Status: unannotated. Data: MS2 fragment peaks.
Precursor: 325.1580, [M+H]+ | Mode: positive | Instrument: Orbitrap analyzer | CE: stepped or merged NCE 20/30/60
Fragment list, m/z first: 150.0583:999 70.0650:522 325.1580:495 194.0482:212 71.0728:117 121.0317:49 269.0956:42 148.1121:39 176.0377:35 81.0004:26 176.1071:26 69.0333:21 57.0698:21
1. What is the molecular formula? C16H24N2O3S
2. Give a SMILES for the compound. CC(C)(C)c1ccc(NC(=O)N2CCC(S(C)(=O)=O)C2)cc1
